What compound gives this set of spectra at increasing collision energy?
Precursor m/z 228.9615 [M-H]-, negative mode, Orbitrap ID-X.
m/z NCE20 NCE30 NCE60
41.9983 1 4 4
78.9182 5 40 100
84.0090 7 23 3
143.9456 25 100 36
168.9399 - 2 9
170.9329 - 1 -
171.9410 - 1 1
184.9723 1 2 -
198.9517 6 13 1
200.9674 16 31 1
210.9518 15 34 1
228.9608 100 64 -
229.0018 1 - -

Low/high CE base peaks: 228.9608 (C7H6BrN2O2-) / 78.9182 (Br-).
Label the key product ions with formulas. 210.9518 C7H4BrN2O-, 200.9674 C6H6BrN2O-, 198.9517 C6H4BrN2O-, 143.9456 C4H3BrN-, 84.0090 C3H2NO2-, 78.9182 Br-
Assigned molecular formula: C7H7BrN2O2
What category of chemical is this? Organic acids and derivatives > Carboxylic acids and derivatives
Any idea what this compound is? Mukanadin C
Putative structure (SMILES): c1c(Br)cc2n1C(O)CNC2=O
Dominant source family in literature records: Agelasidae
